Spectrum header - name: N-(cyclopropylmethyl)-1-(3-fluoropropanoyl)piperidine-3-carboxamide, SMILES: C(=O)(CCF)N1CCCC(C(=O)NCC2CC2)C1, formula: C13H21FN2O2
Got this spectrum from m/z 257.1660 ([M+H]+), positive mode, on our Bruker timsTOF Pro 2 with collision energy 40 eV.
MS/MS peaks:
84.0818 = 55.0, 112.0767 = 100.0, 158.0985 = 13.2
CCS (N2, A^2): 157.8
